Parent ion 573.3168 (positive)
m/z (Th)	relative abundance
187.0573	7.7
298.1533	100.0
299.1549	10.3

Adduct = [2M+Na]+
Formula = C15H21N3O2
Groups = amide, primary amine, pyridine, pyrrolidine
Smiles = Cc1cc(C)c(CC(=O)N2CC3CCC3(N)C2)c(=O)[nH]1
Instrument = Bruker timsTOF Pro 2
Collision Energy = 40 eV
Ccs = 225.6
